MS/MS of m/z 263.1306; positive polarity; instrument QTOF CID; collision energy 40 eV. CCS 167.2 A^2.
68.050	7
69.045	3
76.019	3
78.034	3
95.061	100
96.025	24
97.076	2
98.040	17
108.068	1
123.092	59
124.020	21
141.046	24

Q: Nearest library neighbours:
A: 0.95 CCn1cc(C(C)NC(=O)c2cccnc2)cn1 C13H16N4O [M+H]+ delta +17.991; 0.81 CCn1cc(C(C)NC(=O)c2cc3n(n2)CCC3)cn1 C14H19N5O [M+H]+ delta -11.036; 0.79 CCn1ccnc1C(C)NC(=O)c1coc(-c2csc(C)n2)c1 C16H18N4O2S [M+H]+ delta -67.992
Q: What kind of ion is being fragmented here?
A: [M+H]+
Q: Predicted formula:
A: C13H15FN4O
Q: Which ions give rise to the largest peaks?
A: 141.046 C6H6FN2O+, 124.020 C6H3FNO+, 123.092 C7H11N2+, 98.040 C5H5FN+, 96.025 C5H3FN+, 95.061 C5H7N2+, 69.045 C3H5N2+
Q: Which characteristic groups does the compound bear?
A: amide, pyridine, pyrazole, aryl fluoride
Q: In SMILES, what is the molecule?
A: CCn1cc(C(C)NC(=O)c2cncc(F)c2)cn1
